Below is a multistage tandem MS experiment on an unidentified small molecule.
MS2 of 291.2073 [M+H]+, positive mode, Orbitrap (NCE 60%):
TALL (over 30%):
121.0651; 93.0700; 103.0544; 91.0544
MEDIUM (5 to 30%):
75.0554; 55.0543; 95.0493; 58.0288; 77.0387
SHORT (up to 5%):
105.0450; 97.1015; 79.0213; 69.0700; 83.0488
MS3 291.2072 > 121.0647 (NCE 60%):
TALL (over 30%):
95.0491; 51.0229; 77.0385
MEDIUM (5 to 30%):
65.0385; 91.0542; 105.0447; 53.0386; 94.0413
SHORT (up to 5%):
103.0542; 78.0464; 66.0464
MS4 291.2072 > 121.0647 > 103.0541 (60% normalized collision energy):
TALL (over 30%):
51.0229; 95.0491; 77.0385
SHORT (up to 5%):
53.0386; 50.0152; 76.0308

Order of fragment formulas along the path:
C17H27N2O2+ -(C9H18N2O)-> C8H9O+ -(H2O)-> C8H7+
Proposed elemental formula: C17H26N2O2
SMILES: CC(c1cccc(O)c1)N(C)C(=O)NC1CCCCCC1
